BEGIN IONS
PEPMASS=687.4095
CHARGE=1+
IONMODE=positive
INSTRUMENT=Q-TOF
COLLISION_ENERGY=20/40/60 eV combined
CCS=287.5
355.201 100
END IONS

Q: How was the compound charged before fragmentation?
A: [2M+Na]+
Q: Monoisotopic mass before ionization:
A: 332.2100
Q: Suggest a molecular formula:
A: C19H28N2O3
